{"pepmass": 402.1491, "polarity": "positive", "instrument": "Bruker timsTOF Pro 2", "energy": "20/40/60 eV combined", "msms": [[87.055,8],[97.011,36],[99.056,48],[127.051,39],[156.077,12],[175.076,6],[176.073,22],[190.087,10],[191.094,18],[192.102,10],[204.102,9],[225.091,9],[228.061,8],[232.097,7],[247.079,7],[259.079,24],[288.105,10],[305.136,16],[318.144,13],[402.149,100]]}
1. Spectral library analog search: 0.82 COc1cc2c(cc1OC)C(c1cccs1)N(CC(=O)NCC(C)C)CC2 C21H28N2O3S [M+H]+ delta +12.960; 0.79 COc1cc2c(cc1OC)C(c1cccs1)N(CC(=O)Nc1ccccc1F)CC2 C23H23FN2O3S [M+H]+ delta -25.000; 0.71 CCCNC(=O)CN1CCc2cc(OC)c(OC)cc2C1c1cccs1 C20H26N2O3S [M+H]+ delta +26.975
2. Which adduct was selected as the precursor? [M+H]+
3. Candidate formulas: C20H23N3O4S (+2.2 ppm), C17H19N7O5 (-7.3 ppm), C15H21ClFN7O3 (+9.9 ppm); 135 CHNOPSFCl formulas within 10 ppm
4. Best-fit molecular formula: C20H23N3O4S
5. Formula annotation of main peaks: 318.144 C16H20N3O4+, 259.079 C15H15O2S+, 191.094 C11H13NO2+, 190.087 C11H12NO2+, 156.077 C6H10N3O2+, 127.051 C5H7N2O2+, 99.056 C4H7N2O+, 97.011 C5H5S+
6. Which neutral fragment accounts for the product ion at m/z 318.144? C4H4S
7. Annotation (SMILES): C(C(=O)N1CCNC1=O)N1CCc2cc(OC)c(OC)cc2C1c1cccs1
